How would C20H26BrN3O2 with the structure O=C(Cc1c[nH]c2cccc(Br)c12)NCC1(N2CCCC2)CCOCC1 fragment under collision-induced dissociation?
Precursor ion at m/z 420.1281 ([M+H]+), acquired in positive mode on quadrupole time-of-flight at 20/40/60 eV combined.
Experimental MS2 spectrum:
mz,intensity,formula
96.082,6,C6H10N+
97.065,15,C6H9O+
114.092,8,C6H12NO+
207.976,80,C9H7BrN+
319.045,5,C15H16BrN2O+
349.055,26,C16H18BrN2O2+
420.128,100,C20H27BrN3O2+
Collision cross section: 183.4
